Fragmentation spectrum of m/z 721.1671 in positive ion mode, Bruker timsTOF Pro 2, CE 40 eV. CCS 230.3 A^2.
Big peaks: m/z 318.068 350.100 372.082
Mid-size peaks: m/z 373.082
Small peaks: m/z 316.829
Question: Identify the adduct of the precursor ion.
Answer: [2M+Na]+
Question: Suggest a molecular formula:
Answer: C16H16FN3O3S
